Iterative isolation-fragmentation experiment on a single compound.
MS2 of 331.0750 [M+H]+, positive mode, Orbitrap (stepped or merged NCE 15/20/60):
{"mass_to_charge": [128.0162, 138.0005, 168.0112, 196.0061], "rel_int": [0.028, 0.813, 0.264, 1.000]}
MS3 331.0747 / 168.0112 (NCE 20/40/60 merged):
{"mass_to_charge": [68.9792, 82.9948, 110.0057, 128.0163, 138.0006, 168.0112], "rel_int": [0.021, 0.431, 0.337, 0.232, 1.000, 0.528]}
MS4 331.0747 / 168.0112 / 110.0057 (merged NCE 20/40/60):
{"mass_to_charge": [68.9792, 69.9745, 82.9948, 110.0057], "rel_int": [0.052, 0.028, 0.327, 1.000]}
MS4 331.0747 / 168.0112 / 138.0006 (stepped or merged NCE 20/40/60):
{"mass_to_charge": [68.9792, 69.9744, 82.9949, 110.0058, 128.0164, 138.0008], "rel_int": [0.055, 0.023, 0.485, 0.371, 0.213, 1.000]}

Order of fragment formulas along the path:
C16H15N2O4S+, minus C9H9NO2 gives C7H6NO2S+, minus C2H2O2 gives C5H4NS+
C16H15N2O4S+, minus C9H9NO2 gives C7H6NO2S+, minus CH2O gives C6H4NOS+
Determine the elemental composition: C16H14N2O4S
Molecule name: 2-{[2-(4-acetylanilino)-2-oxoethyl]sulfanyl}nicotinic acid
Tentative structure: CC(=O)c1ccc(NC(=O)CSc2ncccc2C(=O)O)cc1
